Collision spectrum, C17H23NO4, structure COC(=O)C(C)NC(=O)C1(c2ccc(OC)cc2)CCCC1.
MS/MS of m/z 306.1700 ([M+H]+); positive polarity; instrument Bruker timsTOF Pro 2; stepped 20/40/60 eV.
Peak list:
m/z 77.0388 [2.8] "C6H5+", 91.0546 [5.2] "C7H7+", 121.0651 [83.1] "C8H9O+", 134.0728 [3.9] "C9H10O+", 175.1124 [100.0] "C12H15O+"
